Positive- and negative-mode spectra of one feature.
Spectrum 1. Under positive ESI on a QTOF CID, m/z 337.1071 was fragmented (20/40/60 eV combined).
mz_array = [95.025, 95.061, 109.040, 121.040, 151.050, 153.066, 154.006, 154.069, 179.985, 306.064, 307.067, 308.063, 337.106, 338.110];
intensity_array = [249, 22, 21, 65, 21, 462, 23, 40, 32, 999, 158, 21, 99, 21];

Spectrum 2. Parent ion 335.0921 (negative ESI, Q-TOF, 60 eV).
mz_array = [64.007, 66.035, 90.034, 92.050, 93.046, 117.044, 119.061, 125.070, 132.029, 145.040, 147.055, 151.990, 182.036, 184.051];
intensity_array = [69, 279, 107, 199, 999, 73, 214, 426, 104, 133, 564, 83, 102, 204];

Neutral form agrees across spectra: 336.0998 from 337.1071 as [M+H]+; 336.0994 from 335.0921 as [M-H]-.
Q: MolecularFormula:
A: C15H17ClN4O3
Q: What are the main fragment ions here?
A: from the [M-H]- precursor, 147.055 C8H7N2O-, 125.070 C6H9N2O-, 119.061 C7H7N2-, 93.046 C5H5N2-, 66.035 C4H4N-
Q: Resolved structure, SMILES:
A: C(=O)(Nc1ccc(Cl)c(C(=O)NC)c1)c1cnn(CCOC)c1
